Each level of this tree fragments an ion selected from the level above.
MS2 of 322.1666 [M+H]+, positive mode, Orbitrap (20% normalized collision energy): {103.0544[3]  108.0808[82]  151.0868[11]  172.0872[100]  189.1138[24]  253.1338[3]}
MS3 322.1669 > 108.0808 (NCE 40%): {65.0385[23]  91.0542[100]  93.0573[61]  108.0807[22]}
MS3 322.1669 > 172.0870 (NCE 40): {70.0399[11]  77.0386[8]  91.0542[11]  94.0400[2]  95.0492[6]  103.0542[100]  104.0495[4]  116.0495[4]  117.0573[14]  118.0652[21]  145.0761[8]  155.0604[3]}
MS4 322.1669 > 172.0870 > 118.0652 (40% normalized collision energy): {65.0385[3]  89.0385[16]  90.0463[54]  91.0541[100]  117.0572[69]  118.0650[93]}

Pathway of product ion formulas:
C18H20N5O+ -(C11H10N4O)-> C7H10N+
C18H20N5O+ -(C8H10N2O)-> C10H10N3+ -(C2H2N2)-> C8H8N+
Question: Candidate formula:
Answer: C18H19N5O
Question: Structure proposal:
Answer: Cc1cccc(NC(=O)NC(Cn2nccn2)c2ccccc2)c1
